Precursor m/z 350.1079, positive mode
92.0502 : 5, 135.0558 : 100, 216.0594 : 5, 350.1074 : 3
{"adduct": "[M+H]+", "neutral_mass": "349.0993", "candidate_formulas": "C13H19NO10 (-0.8 ppm), C14H20FNO6S (+3.1 ppm), C17H17ClFN3O2 (+3.7 ppm), C9H16ClF4N7O (-10.0 ppm); 85 CHNOPSFCl formulas within 10 ppm", "formula": "C17H17ClFN3O2", "precursor_ion": "C17H18ClFN3O2+", "fragments": "216.0594 C10H12ClFNO+, 135.0558 C7H7N2O+", "groups": "urea; benzene ring; pyridine; morpholine; aryl fluoride; aryl chloride", "smiles": "O=C(NCc1ccccn1)N1CCOC(c2ccc(F)c(Cl)c2)C1", "instrument": "Bruker timsTOF Pro 2", "collision_energy": "20 eV"}
